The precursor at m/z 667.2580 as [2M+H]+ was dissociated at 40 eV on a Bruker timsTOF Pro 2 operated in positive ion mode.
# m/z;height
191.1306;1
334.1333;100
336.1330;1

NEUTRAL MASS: 333.1259
FORMULA: C15H19N5O2S
RDBE: 9
NAME: 3-[(4-{5H,6H,7H-pyrrolo[2,1-c][1,2,4]triazol-3-yl}piperidin-1-yl)sulfonyl]pyridine
SMILES: O=S(=O)(c1cccnc1)N1CCC(c2nnc3n2CCC3)CC1
